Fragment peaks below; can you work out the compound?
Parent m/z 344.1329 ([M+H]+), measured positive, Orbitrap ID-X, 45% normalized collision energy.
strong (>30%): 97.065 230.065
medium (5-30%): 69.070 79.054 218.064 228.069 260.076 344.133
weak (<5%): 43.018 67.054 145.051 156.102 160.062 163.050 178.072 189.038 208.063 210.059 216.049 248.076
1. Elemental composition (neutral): C14H16F3N5O2
2. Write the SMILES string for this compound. FC(F)(F)c1nc(N2CCOC3(CCCOC3)C2)c2[nH]cnc2n1
